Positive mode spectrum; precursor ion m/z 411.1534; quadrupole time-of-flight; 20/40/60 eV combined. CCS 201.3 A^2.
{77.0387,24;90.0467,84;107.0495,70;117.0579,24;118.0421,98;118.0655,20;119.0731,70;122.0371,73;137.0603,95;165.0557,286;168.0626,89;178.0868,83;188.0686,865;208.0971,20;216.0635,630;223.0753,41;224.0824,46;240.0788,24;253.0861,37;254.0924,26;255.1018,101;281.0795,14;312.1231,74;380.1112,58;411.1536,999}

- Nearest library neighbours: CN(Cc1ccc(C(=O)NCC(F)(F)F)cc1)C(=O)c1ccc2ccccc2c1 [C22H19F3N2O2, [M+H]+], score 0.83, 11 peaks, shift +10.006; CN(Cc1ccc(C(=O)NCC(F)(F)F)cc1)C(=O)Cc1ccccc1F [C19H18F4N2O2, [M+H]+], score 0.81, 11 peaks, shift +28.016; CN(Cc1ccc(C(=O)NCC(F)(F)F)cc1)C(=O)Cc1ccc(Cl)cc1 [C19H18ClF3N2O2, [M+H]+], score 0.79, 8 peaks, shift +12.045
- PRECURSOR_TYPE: [M+H]+
- Based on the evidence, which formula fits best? C20H21F3N2O4
- What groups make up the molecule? amide; methoxy; benzene ring; trifluoromethyl
- What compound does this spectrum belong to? 3,5-dimethoxy-N-methyl-N-({4-[(2,2,2-trifluoroethyl)carbamoyl]phenyl}methyl)benzamide
- Resolved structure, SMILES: COc1cc(OC)cc(C(=O)N(C)Cc2ccc(C(=O)NCC(F)(F)F)cc2)c1
